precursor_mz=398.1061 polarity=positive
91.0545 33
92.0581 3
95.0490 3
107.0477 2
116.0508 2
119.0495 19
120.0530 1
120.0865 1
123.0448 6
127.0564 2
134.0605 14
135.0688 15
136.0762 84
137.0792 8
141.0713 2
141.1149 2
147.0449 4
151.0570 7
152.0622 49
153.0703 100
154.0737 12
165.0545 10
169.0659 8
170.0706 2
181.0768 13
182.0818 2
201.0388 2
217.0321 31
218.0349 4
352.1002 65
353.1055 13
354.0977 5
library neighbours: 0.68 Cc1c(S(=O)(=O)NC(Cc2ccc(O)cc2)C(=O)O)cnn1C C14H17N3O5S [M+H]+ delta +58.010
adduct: [M+H]+
formula: C21H19NO5S
precursor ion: C21H20NO5S+
fragments: 352.1002 C20H18NO3S+; 153.0703 C12H9+; 152.0622 C12H8+; 136.0762 C8H10NO+; 91.0545 C7H7+
smiles: O=C(O)C(Cc1ccc(O)cc1)NS(=O)(=O)c1ccc(-c2ccccc2)cc1
instrument: Bruker timsTOF Pro 2
collision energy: stepped 20/40/60 eV
ccs: 191.5
